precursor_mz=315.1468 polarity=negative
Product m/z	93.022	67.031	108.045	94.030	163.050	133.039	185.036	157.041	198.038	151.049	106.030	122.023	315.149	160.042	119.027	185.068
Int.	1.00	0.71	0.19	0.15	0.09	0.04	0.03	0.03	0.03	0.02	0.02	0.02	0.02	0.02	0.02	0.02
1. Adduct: [M-H]-
2. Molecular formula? C16H20N4O3
3. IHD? 9
4. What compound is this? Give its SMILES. COc1cncc(C(=O)NC2CC(Cn3ccnc3)CC2O)c1
5. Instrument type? Bruker timsTOF Pro 2
6. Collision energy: 60 eV
7. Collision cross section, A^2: 181.7
